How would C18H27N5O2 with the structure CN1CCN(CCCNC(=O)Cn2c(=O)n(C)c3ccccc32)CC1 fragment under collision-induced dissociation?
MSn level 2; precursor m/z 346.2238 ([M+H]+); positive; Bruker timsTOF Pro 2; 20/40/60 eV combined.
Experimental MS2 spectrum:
strong (>30%): 161.072 [C9H9N2O+] 346.225 [C18H28N5O2+]
medium (5-30%): 92.050 [C6H6N+] 133.077 [C8H9N2+] 189.066 [C10H9N2O2+] 246.124 [C13H16N3O2+]
CCS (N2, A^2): 181.2
